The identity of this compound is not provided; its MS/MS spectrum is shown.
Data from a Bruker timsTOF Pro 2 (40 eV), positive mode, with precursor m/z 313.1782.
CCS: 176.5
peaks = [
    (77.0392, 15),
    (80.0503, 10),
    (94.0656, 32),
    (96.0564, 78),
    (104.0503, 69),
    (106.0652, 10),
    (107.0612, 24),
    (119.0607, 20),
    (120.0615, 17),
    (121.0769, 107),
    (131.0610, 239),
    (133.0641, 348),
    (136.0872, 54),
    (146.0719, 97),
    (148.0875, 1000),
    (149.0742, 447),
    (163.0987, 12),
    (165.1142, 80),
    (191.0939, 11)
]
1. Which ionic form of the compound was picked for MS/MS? [M+H]+
2. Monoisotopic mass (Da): 312.1699
3. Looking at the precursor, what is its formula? C16H21N6O+
4. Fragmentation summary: 165.1142 C8H13N4+; 148.0875 C8H10N3+; 146.0719 C8H8N3+; 131.0610 C8H7N2+; 121.0769 C7H9N2+
5. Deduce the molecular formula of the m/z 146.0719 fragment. C8H8N3+
6. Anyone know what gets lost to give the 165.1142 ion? C8H8N2O
7. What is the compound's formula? C16H20N6O
8. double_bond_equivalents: 10
9. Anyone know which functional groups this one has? amide; pyrrolidine; pyrimidine
10. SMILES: c1(C(=O)N2CCCC2c2ccc(N)nn2)cncnc1C(C)C
